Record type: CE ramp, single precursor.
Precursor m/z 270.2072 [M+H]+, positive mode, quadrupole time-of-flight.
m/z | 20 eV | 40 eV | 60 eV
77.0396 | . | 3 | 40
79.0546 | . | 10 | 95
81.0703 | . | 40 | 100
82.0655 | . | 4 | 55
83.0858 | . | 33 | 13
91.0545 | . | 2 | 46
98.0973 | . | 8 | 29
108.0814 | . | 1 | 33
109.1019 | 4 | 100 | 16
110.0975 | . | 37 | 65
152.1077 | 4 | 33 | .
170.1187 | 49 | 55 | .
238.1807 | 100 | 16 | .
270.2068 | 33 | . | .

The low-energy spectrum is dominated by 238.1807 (C14H24NO2+), the high-energy spectrum by 81.0703 (C6H9+).
Question: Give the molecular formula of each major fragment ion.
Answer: 238.1807 C14H24NO2+; 170.1187 C9H16NO2+; 152.1077 C9H14NO+; 110.0975 C7H12N+; 109.1019 C8H13+; 108.0814 C7H10N+; 98.0973 C6H12N+; 91.0545 C7H7+
Question: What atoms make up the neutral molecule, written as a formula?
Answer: C15H27NO3
Question: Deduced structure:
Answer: O(C)C1(CC(=O)N2CCC(CO)(C(C)C)C2)CCC1
